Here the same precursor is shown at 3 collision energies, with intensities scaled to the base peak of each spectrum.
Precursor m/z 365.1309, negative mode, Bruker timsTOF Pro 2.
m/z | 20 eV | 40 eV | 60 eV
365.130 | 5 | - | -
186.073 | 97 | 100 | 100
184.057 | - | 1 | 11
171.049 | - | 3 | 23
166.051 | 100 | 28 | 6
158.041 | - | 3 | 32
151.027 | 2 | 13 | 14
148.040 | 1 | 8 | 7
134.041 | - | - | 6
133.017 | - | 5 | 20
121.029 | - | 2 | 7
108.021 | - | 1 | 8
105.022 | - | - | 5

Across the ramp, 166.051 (C8H8NO3-) is the base peak at the low end and 186.073 (C12H9FN-) at the high end.
adduct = [M-H]-
fragments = 186.073 C12H9FN-, 184.057 C12H7FN-, 166.051 C8H8NO3-, 158.041 C10H5FN-, 151.027 C7H5NO3-, 133.017 C7H3NO2-
formula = C21H19FN2O3
smiles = COc1ccc(C(=O)N2CC=C(c3c[nH]c4cc(F)ccc34)CC2)c(O)c1
